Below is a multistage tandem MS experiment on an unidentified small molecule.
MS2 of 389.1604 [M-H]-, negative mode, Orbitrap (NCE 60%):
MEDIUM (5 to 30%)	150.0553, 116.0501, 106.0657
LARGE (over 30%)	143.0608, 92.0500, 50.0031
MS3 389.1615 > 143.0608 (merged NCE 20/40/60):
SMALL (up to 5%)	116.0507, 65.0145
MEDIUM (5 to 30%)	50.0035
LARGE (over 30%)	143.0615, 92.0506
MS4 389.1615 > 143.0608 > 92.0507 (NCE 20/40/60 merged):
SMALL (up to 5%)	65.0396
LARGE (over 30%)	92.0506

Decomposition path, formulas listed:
C22H21N4O3- -(C13H14N2O3)-> C9H7N2- -(C3HN)-> C6H6N-
{"formula": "C22H22N4O3", "smiles": "Cc1c(NC(=O)c2cnn(-c3ccccc3)c2)cccc1C(=O)N1CCOCC1"}
